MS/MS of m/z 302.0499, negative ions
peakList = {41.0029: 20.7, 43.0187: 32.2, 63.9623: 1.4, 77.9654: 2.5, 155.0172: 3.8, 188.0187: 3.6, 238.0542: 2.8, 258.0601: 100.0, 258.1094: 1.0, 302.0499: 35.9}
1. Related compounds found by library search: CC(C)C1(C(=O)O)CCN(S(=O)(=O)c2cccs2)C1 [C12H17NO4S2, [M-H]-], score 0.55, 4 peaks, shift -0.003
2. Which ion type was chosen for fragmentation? [M-H]-
3. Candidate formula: C12H14FNO5S
4. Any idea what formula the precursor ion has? C12H13FNO5S-
5. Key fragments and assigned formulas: 258.0601 C11H13FNO3S-; 188.0187 C7H7FNO2S-; 155.0172 C7H7O2S-; 43.0187 C2H3O-; 41.0029 C2HO-
6. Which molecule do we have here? 4-(2-fluoro-3-methylbenzenesulfonyl)morpholine-2-carboxylic acid
7. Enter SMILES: N1(S(=O)(=O)c2cccc(C)c2F)CCOC(C(=O)O)C1
8. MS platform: Orbitrap ID-X, MSn scans merged into one pseudo-MS2
9. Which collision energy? merged NCE 20/30/40/60
